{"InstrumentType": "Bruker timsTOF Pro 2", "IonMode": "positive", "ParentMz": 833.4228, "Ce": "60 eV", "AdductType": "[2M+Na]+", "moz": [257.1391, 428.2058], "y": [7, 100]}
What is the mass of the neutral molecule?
405.2165
Ion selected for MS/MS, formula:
C46H54N10NaO4+
Interpreted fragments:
428.2058 C23H27N5NaO2+
What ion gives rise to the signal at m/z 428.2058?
C23H27N5NaO2+
Formula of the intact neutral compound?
C23H27N5O2
Equivalents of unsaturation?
13
Predicted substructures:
amide, benzene ring, indole, piperidine
Structure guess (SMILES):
c1(N2CCC2)cnn(C2CCCN(C(=O)c3cc4c(C)cc(C)cc4[nH]3)C2)c(=O)c1
